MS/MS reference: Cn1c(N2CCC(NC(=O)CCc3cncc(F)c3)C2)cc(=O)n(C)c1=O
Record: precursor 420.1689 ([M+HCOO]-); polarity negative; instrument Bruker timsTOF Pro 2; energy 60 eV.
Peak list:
Tall, > 30 %: 122.0413, 96.0264, 178.0626, 124.0566, 163.0390. Medium, 5–30 %: 150.0360, 167.0630, 154.0623, 207.0937. Short, ≤ 5 %: 223.1176, 102.0347, 236.1220.
